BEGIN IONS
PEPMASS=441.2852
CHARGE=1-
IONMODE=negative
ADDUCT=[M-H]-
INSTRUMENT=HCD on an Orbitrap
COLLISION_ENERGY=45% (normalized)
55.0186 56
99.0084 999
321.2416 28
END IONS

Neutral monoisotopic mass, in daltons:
442.2931
Which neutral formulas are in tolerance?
C24H42O7 (-1.3 ppm), C17H42N6O5S (-2.9 ppm), C22H42ClF3N2O (-2.9 ppm); 34 CHNOPSFCl formulas within 5 ppm
MolecularFormula:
C24H42O7
Which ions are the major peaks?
99.0084 C4H3O3-; 55.0186 C3H3O-
Deduced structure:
CC(CCOC(=O)CCC(=O)O)CCC1(C)C(C)CCC2(C)C1CC(O)C(O)C2(C)O
